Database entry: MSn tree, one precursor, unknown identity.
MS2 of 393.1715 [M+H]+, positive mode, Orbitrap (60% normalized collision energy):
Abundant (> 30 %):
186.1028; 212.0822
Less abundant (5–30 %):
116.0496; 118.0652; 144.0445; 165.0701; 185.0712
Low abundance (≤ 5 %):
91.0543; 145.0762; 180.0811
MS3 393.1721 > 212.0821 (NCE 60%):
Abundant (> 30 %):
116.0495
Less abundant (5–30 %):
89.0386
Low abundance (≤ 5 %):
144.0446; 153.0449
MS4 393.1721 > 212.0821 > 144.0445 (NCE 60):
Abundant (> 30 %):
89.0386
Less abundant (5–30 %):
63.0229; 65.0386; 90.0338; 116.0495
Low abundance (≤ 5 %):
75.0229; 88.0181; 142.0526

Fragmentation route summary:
C25H21N4O+ -(C13H11N)-> C12H10N3O+
MolecularFormula: C25H20N4O
Structure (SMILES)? Cc1ncc(NC(=O)NC2c3ccccc3-c3ccccc32)c(-c2ccccc2)n1
Which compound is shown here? TrkA-IN-1
